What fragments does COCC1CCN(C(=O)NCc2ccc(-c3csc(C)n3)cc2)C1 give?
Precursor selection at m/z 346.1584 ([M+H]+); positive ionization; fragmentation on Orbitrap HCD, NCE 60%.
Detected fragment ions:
m/z (Th);Relative intensity;Annotation
42.0337;3;C2H4N+
45.0334;5;C2H5O+
55.0540;8;C4H7+
56.0493;20;C3H6N+
67.0539;4;C5H7+
84.0805;38;C5H10N+
103.0539;3;
116.1067;13;C6H14NO+
135.0259;2;
147.0260;74;
176.0528;7;C10H10NS+
188.0526;100;C11H10NS+
